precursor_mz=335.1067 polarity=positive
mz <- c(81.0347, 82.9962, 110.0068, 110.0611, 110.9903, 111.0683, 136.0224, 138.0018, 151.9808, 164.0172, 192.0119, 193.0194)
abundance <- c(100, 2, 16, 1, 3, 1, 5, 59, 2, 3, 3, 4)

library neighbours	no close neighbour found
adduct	[M+H]+
formula	C16H18N2O4S
fragments	193.0194 C9H7NO2S+, 192.0119 C9H6NO2S+, 164.0172 C8H6NOS+, 138.0018 C6H4NOS+, 136.0224 C7H6NS+, 110.9903 C5H3OS+, 110.0068 C5H4NS+, 81.0347 C5H5O+
groups	ester; lactam; methoxy; tertiary amine; furan; thiophene
smiles	COC(=O)c1ccsc1N1CCC(N(C)Cc2ccco2)C1=O
instrument	Bruker timsTOF Pro 2
collision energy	60 eV
ccs	172.0
